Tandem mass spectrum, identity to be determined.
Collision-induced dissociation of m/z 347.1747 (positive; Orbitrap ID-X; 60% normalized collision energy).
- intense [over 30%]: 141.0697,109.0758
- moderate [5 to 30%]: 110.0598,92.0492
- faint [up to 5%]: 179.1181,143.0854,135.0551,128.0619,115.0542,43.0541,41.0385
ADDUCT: [M+H]+
PRECURSOR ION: C22H23N2O2+
FRAGMENTS: 179.1181 C10H15N2O+; 143.0854 C11H11+; 141.0697 C11H9+; 109.0758 C6H9N2+; 92.0492 C6H6N+
FORMULA: C22H22N2O2
RDBE: 13
SMILES: CC(C)C(=O)Nc1cccc(NC(=O)Cc2cccc3ccccc23)c1
